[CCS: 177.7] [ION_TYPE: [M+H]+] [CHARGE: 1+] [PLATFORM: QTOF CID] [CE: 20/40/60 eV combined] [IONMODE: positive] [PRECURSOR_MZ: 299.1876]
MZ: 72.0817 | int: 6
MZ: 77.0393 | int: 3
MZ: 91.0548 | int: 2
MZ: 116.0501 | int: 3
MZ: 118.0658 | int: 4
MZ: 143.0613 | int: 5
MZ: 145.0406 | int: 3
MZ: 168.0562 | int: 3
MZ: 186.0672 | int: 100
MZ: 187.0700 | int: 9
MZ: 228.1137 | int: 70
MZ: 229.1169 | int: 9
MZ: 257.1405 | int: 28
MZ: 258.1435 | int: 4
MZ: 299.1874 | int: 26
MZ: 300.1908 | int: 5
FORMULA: C17H22N4O
DIAGNOSTIC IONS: 77.0393 = phenyl
SMILES: CC(C)n1nc(-c2ccccc2)cc1NC(=O)N1CCCC1
